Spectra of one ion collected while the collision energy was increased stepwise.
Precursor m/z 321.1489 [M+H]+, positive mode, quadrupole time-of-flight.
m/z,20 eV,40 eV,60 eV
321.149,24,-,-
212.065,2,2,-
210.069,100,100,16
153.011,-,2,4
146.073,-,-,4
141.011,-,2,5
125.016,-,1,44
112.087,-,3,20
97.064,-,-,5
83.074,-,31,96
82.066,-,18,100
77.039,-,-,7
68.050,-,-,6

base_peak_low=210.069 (C11H13ClNO+); base_peak_high=82.066 (C5H8N+)
fragments: 210.069 C11H13ClNO+, 125.016 C7H6Cl+, 112.087 C5H10N3+, 83.074 C5H9N+, 82.066 C5H8N+
formula: C16H21ClN4O
smiles: CCc1nnc(CN2CCC(Oc3ccccc3Cl)C2)n1C
